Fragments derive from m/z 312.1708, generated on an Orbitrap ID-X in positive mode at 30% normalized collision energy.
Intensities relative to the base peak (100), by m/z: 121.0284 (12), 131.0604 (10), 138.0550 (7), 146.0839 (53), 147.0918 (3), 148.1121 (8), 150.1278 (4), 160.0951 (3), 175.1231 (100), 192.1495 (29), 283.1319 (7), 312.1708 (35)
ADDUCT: [M+H]+
PRECURSOR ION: C18H22N3O2+
FORMULA: C18H21N3O2
CLASS: Benzene and substituted derivatives / Benzoic acids and derivatives
SMILES: CCN(CC)c1ccc(C=NNC(=O)c2ccc(O)cc2)cc1
